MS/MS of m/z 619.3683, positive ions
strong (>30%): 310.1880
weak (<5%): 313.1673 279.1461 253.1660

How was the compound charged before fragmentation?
[2M+H]+
What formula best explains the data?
C14H23N5O3
Annotate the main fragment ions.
310.1880 C14H24N5O3+
Hydrogen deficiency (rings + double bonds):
6
2D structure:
CNC(=O)NCCC(=O)N1CCOCC1c1c(C)n[nH]c1C
MS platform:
Bruker timsTOF Pro 2
CE:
20 eV
CCS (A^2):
237.0
